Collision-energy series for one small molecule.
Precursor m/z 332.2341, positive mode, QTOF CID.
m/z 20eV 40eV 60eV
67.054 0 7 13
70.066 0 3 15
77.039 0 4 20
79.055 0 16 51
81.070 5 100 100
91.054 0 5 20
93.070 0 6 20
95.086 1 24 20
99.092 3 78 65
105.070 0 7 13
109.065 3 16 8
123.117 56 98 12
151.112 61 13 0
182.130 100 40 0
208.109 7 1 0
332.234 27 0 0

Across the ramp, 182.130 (C9H16N3O+) is the base peak at the low end and 81.070 (C6H9+) at the high end.
Adduct: [M+H]+
Formula: C19H29N3O2
Smiles: CC(C)=CC1C(C(=O)N2CCN(Cc3cc(C)on3)CC2)C1(C)C
Name: 1-[2,2-dimethyl-3-(2-methylprop-1-en-1-yl)cyclopropanecarbonyl]-4-[(5-methyl-1,2-oxazol-3-yl)methyl]piperazine
